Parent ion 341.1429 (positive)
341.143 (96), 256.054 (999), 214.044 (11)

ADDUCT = [M+H]+
NEUTRAL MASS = 340.1358
CANDIDATE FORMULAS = C18H20N4OS (-0.5 ppm), C7H20ClF3N8O2 (+1.9 ppm), C12H23Cl2FN6 (+3.2 ppm), C13H24O10 (-3.9 ppm); 29 CHNOPSFCl formulas within 5 ppm
FORMULA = C18H20N4OS
NEUTRAL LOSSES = C5H11N (piperidine) to 256.054
RDBE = 11
SMILES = Cc1cc2nnc(SCC(=O)N3CCCCC3)n2c2ccccc12
INSTRUMENT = Orbitrap ID-X
COLLISION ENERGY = NCE 20
